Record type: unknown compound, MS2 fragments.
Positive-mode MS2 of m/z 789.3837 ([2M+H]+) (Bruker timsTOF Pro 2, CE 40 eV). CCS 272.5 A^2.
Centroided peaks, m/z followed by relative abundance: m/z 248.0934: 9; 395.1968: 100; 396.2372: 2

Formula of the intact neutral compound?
C23H26N2O4
Any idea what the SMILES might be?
c1(C)cc(C)c(N2CC(C(=O)N3CCOc4cc(O)ccc4C3)CC2=O)c(C)c1
Compound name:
4-(8-hydroxy-2,3,4,5-tetrahydro-1,4-benzoxazepine-4-carbonyl)-1-(2,4,6-trimethylphenyl)pyrrolidin-2-one
